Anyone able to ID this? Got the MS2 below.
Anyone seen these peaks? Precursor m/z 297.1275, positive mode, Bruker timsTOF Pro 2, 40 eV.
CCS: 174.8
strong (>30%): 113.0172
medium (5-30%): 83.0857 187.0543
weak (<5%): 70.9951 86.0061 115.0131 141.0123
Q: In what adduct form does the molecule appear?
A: [M+H]+
Q: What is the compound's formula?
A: C14H20N2O3S
Q: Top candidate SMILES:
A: CCOC(=O)Cc1csc(NC(=O)C2CCCCC2)n1
